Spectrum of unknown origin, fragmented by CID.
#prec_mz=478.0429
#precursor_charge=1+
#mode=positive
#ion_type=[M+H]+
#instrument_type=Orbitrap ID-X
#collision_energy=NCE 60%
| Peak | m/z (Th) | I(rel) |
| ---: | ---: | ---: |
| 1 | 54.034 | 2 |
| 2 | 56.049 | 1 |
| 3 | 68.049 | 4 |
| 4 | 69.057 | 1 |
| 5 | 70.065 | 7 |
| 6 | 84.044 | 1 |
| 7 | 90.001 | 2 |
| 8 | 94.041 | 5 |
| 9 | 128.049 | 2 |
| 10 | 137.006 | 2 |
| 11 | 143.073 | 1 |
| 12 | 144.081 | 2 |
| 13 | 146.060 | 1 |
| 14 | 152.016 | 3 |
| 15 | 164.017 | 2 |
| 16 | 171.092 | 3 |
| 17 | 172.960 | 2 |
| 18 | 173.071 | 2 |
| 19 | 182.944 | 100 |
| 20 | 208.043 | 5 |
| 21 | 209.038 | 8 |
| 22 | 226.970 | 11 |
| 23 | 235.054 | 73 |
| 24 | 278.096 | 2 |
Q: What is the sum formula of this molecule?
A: C20H20BrN3O4S
Q: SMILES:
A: O=C(OCCN1CCN(C2=NS(=O)(=O)c3ccccc32)CC1)c1ccccc1Br
